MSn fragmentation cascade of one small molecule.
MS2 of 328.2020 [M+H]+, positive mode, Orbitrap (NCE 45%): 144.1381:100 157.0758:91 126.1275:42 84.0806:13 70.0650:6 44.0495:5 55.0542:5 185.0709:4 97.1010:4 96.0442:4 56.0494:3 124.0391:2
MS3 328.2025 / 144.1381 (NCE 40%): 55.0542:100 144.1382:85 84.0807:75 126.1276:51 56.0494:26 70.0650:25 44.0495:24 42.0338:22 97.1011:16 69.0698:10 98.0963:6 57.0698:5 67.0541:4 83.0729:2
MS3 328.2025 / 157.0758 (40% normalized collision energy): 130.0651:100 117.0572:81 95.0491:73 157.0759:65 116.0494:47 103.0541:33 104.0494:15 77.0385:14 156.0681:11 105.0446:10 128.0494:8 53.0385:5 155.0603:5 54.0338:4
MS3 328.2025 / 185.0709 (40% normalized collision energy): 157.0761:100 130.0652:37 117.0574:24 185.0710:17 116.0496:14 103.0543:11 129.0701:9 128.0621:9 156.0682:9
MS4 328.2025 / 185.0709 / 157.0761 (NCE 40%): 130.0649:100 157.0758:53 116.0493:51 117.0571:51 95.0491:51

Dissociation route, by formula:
C19H26N3O2+, minus C11H8N2O gives C8H18NO+
C19H26N3O2+, minus C9H17NO2 gives C10H9N2+
C19H26N3O2+, minus C8H17NO gives C11H9N2O+, minus CO gives C10H9N2+
Question: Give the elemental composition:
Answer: C19H25N3O2
Question: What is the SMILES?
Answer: CCC1(CO)CCN(C(=O)Cc2ccn(-c3ccccc3)n2)CC1
